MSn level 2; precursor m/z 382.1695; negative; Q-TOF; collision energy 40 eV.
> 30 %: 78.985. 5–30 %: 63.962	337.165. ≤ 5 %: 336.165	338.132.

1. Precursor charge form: [M+HCOO]-
2. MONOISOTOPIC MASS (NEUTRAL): 337.1712
3. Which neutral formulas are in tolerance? C18H27NO3S (+0.4 ppm), C11H27N7OS2 (-1.6 ppm), C14H26F2N3O2P (-5.3 ppm), C10H23F4N5O3 (-7.1 ppm); 30 CHNOPSFCl formulas within 10 ppm
4. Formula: C18H27NO3S
5. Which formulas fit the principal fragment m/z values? 336.165 C18H26NO3S-, 78.985 CH3O2S-, 63.962 O2S-
6. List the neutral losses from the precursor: CH2O2 (formic acid from the adduct) to 336.165
7. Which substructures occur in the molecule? amide; sulfone; benzene ring
8. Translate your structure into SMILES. CC(C)(C)c1ccc(C2(C(=O)NCCCS(C)(=O)=O)CC2)cc1
